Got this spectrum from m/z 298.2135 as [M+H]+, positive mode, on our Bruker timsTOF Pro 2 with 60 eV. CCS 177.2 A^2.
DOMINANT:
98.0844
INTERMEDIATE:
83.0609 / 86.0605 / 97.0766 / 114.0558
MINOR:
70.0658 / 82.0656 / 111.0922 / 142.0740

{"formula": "C15H27N3O3", "smiles": "CN(C(=O)CN1CCN(CC(=O)O)CC1)C1CCCCC1"}
